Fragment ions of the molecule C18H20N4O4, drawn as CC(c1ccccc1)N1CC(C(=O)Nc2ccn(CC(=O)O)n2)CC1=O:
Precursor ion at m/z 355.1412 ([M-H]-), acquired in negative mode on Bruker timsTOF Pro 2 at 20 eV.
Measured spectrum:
peak 98.024 I=6.6
peak 193.073 I=8.3
peak 214.087 I=8.2
peak 231.113 I=100.0
peak 311.151 I=20.0
peak 355.140 I=31.5
